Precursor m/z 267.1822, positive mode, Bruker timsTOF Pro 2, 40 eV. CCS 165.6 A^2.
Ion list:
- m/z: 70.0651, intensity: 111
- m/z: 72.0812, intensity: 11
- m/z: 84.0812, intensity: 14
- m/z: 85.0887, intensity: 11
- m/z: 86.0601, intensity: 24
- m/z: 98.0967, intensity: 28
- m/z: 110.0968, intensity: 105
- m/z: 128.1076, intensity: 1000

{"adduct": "[M+H]+", "formula": "C13H22N4O2", "smiles": "Cc1cc(NC(=O)CN2CC(C)OCC2C)n(C)n1"}
